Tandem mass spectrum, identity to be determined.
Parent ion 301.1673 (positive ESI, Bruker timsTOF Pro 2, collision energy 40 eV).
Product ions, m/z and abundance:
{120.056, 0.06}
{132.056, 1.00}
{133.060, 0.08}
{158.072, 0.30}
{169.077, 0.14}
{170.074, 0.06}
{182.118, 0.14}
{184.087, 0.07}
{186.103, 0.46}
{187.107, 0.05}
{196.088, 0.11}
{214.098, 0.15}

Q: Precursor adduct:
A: [M+H]+
Q: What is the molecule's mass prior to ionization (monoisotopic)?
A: 300.1586
Q: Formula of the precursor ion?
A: C16H21N4O2+
Q: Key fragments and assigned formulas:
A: 186.103 C11H12N3+; 158.072 C9H8N3+; 132.056 C7H6N3+
Q: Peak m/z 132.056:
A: C7H6N3+
Q: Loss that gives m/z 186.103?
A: C5H9NO2
Q: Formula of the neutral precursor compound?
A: C16H20N4O2
Q: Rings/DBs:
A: 9
Q: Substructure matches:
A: amide, aniline nitrogen, nitrile, pyridine, piperidine, morpholine
Q: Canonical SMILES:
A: N#Cc1cccnc1N1CCC(C(=O)N2CCOCC2)CC1
